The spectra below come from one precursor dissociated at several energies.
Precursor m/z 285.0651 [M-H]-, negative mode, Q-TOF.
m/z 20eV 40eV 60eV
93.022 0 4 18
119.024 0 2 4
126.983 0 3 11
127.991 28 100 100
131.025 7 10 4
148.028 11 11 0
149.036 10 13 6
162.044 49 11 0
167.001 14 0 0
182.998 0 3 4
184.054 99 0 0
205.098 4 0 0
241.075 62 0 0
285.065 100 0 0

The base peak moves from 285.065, C12H14ClN2O4-, at the lowest energy to 127.991, C5H3ClNO-, at the highest.
Question: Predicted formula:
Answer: C12H15ClN2O4
Question: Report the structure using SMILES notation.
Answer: O(CC(C)C)c1ncc(C(=O)NCC(=O)O)cc1Cl
